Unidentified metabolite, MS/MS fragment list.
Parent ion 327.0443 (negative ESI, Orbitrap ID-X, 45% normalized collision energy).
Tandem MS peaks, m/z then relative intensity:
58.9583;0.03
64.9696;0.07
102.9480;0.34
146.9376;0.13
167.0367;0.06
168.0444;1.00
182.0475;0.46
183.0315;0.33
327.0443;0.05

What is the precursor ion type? [M-H]-. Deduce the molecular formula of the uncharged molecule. C16H12N2O4S. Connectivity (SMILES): O=C1Nc2ccc(S(=O)(=O)NCc3ccco3)c3cccc1c23.
